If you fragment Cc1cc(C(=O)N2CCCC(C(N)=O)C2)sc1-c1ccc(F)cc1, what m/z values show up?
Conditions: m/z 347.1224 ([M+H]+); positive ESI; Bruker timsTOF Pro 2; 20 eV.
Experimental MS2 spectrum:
127.0874; 0.03 C6H11N2O+
155.0825; 0.11 C7H11N2O2+
219.0282; 1.00 C12H8FOS+
330.0963; 0.45 C18H17FNO2S+
347.1228; 0.31 C18H20FN2O2S+
Collision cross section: 184.1
